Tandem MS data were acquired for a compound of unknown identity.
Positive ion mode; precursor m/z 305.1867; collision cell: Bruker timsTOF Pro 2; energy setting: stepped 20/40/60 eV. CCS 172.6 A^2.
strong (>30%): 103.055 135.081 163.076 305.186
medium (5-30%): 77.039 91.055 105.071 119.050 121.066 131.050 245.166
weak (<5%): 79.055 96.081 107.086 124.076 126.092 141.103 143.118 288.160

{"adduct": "[M+H]+", "formula": "C17H24N2O3", "smiles": "COC(=O)C(c1ccccc1C)N1CCCC(CC(N)=O)C1"}
